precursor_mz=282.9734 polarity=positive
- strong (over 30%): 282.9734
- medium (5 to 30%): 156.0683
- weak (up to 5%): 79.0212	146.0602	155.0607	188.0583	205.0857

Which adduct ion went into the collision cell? [M+H]+
Neutral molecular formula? C10H7IN2
What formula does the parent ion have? C10H8IN2+
MS2 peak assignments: 156.0683 C10H8N2+
Neutral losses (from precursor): I (an iodine radical) to 156.0683
Double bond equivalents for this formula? 8
Compound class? Organoheterocyclic compounds > Diazines > Pyrimidines and pyrimidine derivatives
Deduced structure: Ic1cc(-c2ccccc2)ncn1
What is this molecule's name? 4-iodo-6-phenylpyrimidine
Instrument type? Orbitrap ID-X
Which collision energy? NCE 20%
